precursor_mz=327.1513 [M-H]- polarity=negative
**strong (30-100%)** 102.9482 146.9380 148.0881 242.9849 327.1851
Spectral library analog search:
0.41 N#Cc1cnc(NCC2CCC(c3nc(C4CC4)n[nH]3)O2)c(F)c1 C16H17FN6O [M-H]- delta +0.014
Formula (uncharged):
C19H21FN2O2
Instrument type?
Orbitrap ID-X
Which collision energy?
NCE 30%
